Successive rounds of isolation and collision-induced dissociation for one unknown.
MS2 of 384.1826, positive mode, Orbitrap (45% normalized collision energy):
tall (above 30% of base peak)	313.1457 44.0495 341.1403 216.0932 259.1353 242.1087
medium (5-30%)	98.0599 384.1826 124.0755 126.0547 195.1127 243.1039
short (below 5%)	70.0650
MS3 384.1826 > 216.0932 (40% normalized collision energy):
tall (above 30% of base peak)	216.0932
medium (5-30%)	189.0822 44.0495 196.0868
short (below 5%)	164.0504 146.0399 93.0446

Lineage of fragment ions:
C20H23FN5O2+ -(C8H12N2O2)-> C12H11FN3+
Question: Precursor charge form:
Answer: [M+H]+
Question: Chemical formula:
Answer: C20H22FN5O2
Question: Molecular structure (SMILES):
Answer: CN1CC(C(=O)N2CCN(c3ncnc(-c4ccccc4)c3F)CC2)CC1=O
